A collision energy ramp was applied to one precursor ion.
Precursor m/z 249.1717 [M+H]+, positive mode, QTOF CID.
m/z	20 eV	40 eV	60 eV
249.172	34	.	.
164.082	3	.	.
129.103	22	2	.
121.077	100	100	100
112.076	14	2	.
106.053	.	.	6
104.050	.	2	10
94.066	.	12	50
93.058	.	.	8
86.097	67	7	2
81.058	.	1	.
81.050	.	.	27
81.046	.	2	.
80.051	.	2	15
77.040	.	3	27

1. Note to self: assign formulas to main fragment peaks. 129.103 C6H13N2O+, 121.077 C7H9N2+, 112.076 C6H10NO+, 94.066 C6H8N+, 86.097 C5H12N+, 80.051 C5H6N+
2. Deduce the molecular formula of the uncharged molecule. C13H20N4O
3. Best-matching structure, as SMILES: CC1CCCN1C(=O)NC1CCc2cn[nH]c2C1
4. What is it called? 2-methyl-N-(4,5,6,7-tetrahydro-1H-indazol-6-yl)pyrrolidine-1-carboxamide
